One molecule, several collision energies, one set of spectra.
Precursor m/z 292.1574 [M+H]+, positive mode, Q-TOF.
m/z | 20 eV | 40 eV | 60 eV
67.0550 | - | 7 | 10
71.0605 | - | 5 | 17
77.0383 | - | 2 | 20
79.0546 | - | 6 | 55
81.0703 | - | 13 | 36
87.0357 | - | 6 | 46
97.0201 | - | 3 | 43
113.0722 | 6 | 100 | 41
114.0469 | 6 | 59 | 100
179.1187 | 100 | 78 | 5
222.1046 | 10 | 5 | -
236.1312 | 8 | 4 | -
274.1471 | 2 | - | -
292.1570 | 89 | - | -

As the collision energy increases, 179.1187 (C10H15N2O+) gives way to 114.0469 (C4H5FN3+) as the dominant ion.
MS2 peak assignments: 179.1187 C10H15N2O+; 114.0469 C4H5FN3+; 113.0722 C5H9N2O+; 97.0201 C4H2FN2+; 81.0703 C6H9+; 79.0546 C6H7+; 77.0383 C6H5+; 71.0605 C3H7N2+. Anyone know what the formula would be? C14H18FN5O. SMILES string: CCc1nnc(CC2CCC(Nc3ncc(F)cn3)C2)o1.
